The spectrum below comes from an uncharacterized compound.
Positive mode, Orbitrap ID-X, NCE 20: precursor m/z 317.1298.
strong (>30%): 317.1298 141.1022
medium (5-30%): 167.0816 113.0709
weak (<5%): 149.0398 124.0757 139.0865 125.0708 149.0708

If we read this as [M+H]+, the neutral should be 317.1298 - 1.0073 = 316.1225 Da.
Elemental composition C17H17FN2O3 (+0.6 ppm, RDBE 10), picked from 27 formulas within 5 ppm.
Interpreting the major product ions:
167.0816 C8H11N2O2+, loss of C9H7FO
149.0398 C9H6FO+, loss of C8H12N2O2
141.1022 C7H13N2O+, loss of C10H5FO2
113.0709 C5H9N2O+, loss of C12H9FO2
Assign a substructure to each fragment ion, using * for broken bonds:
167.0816 *C(=O)N1CCC2(CNC(=O)C2)C1
149.0398 *Cc1coc2cc(F)ccc12
141.1022 *N1CCC2(CNC(=O)C2)C1
Output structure O=C1CC2(CCN(C(=O)Cc3coc4cc(F)ccc34)C2)CN1, formula C17H17FN2O3.
